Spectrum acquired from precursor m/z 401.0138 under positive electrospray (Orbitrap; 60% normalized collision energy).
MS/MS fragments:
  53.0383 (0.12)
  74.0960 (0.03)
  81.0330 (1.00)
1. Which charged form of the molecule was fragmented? [M+H]+
2. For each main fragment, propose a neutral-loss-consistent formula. 81.0330 C5H5O+, 53.0383 C4H5+
3. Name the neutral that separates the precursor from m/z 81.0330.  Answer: C13H9BrN2O3
4. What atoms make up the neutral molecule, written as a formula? C18H13BrN2O4
5. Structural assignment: CCc1nc2oc3ccc(Br)cc3c(=O)c2c(=O)n1Cc1ccco1
